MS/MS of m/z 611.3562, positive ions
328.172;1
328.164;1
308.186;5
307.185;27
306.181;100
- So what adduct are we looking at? [2M+H]+
- Formula: C16H23N3O3
- Label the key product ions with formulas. 306.181 C16H24N3O3+
- Instrument: Bruker timsTOF Pro 2
- CE: 20 eV
- Collision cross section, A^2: 254.1
